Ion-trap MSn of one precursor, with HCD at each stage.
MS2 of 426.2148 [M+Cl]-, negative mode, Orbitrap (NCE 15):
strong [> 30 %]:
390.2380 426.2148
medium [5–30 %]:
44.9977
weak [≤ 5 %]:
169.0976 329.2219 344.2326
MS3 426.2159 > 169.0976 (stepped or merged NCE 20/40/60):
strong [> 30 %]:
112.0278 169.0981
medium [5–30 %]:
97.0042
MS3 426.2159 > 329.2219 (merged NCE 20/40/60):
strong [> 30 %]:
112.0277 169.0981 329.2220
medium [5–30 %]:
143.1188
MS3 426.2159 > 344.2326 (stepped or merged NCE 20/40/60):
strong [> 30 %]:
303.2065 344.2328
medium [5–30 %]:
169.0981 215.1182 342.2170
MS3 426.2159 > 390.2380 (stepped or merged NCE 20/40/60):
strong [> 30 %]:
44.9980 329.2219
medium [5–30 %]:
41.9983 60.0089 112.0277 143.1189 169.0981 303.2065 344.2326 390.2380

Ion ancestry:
C21H33ClN3O4- -(C13H20ClNO2)-> C8H13N2O2-
C21H33ClN3O4- -(CH4ClNO2)-> C20H29N2O2-
C21H33ClN3O4- -(CH3ClO2)-> C20H30N3O2-
C21H33ClN3O4- -(ClH)-> C21H32N3O4-
1. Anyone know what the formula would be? C21H33N3O4
2. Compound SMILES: CNC(=O)C(NC(=O)C(CCCc1ccccc1)C(C)N(O)C=O)C(C)(C)C
